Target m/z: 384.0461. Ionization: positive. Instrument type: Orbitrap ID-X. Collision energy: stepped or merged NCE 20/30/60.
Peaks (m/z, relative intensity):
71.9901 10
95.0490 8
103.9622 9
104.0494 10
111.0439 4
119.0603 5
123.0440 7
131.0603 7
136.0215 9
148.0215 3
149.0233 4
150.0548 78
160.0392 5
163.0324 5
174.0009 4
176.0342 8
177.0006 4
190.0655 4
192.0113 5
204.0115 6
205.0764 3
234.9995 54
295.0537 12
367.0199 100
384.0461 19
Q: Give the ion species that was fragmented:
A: [M+H]+
Q: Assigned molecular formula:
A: C18H13N3O3S2
Q: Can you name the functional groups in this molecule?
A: lactam, benzene ring, thiazole
Q: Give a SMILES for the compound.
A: O=C1NC(c2ccc3c(c2)OCO3)Nc2c1sc(=S)n2-c1ccccc1
